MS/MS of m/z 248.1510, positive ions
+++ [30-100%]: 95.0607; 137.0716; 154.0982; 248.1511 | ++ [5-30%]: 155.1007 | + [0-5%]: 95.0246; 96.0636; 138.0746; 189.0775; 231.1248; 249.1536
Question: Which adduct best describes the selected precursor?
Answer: [M+H]+
Question: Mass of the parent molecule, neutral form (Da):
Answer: 247.1433
Question: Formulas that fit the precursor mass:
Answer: C12H17N5O (+1.7 ppm), C12H25NS2 (+3.6 ppm), C11H21NO5 (+7.1 ppm); 7 CHNOPSFCl formulas within 10 ppm
Question: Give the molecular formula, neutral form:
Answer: C12H17N5O
Question: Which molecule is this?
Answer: N-[(1S)-1-(1H-imidazol-2-yl)ethyl]-1-(propan-2-yl)-1H-pyrazole-3-carboxamide
Question: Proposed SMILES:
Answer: c1(C(=O)NC(C)c2ncc[nH]2)ccn(C(C)C)n1
Question: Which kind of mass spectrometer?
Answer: Bruker timsTOF Pro 2
Question: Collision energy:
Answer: 20 eV
Question: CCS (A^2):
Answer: 161.1
